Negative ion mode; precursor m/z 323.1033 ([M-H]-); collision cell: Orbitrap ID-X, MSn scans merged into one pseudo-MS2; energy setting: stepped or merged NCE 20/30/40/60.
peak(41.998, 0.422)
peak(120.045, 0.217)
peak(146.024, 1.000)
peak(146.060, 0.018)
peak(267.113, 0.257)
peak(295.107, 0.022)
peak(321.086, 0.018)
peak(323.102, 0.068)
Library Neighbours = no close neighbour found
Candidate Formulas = C10H17F5N2O4 (-0.8 ppm), C18H16N2O4 (-1.3 ppm), C10H21Cl2F3N4 (+3.2 ppm); 32 CHNOPSFCl formulas within 5 ppm
Formula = C18H16N2O4
Fragments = 267.113 C16H15N2O2-, 146.024 C8H4NO2-, 120.045 C7H6NO-, 41.998 CNO-
Rdbe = 12
Groups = lactam; alcohol; benzene ring
Smiles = O=C1c2ccccc2C(O)N1CCN1C(=O)c2ccccc2C1O
